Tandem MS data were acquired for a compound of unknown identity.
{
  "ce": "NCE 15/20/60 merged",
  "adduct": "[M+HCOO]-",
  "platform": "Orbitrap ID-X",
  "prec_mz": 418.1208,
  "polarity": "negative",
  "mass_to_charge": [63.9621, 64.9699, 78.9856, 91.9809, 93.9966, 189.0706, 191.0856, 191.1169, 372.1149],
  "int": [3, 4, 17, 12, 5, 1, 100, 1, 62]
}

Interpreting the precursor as [M+HCOO]- gives M = 418.1208 - 44.9982, i.e. 373.1226 Da.
Mass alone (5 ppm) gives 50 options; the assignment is C16H24ClN3O3S, error -0.2 ppm, RDBE 6.
So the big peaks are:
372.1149 C16H23ClN3O3S-, loss of formic acid from the adduct (CH2O2)
191.0856 C7H15N2O2S-, loss of C10H10ClNO3
93.9966 CH4NO2S-, loss of C16H21ClN2O3
91.9809 CH2NO2S-, loss of C16H23ClN2O3
78.9856 CH3O2S-, loss of C16H22ClN3O3
64.9699 HO2S-, loss of C17H24ClN3O3
63.9621 O2S-, loss of C17H25ClN3O3
Each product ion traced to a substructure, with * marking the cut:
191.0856 *N1CCCCC1CNS(C)(=O)=O
93.9966 *NS(C)(=O)=O
91.9809 *NS(C)(=O)=O
78.9856 *S(C)(=O)=O
Annotation: c1cc(Cl)ccc1CCNC(=O)N1CCCCC1CNS(C)(=O)=O, C16H24ClN3O3S
